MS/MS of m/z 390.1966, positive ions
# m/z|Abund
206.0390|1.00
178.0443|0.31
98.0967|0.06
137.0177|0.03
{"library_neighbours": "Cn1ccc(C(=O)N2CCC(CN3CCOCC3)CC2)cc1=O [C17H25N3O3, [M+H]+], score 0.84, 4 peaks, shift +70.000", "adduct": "[M+H]+", "neutral_mass": "389.1885", "formula": "C19H27N5O2S", "precursor_ion": "C19H28N5O2S+", "fragments": "206.0390 C9H8N3OS+, 178.0443 C8H8N3S+, 137.0177 C6H5N2S+, 98.0967 C6H12N+", "rdbe": "9", "smiles": "Cc1nc(-c2cnn(C)c2)sc1C(=O)NC1CCN(CC2CCOC2)CC1", "name": "4-methyl-2-(1-methyl-1H-pyrazol-4-yl)-N-{1-[(oxolan-3-yl)methyl]piperidin-4-yl}-1,3-thiazole-5-carboxamide", "instrument": "Bruker timsTOF Pro 2", "collision_energy": "40 eV", "ccs": "201.4"}
